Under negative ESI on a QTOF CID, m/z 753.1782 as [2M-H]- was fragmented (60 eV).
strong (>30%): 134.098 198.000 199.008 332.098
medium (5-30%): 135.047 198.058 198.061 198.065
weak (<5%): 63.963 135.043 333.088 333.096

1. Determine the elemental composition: C18H19NO6S
2. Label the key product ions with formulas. 199.008 C8H7O4S-, 134.098 C9H12N-
3. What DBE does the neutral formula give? 10
4. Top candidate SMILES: Cc1ccc(N(C)S(=O)(=O)c2cc3c(c(C(=O)O)c2)OCCO3)c(C)c1
